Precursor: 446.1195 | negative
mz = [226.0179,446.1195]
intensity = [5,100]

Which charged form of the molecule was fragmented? [M-H]-. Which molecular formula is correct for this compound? C21H22FN3O5S. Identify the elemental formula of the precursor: C21H21FN3O5S-. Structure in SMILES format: Cc1ccc(NC(=O)C2CCCN2S(=O)(=O)c2cc3c(cc2C)NC(=O)CO3)cc1F. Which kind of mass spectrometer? Orbitrap ID-X. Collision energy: NCE 20.
